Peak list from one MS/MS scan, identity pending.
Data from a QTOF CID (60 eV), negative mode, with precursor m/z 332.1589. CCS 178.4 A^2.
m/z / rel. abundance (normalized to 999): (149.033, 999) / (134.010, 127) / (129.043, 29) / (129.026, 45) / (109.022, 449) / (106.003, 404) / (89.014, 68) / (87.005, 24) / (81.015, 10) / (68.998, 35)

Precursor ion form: [M-H]-. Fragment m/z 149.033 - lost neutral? C10H17NO2. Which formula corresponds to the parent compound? C15H22F3N3O2. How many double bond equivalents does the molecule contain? 5. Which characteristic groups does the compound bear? amide; pyrazole; trifluoromethyl. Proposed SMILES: N(Cc1cn(C)nc1C(F)(F)F)C(=O)C1CCCOC1C(C)C.
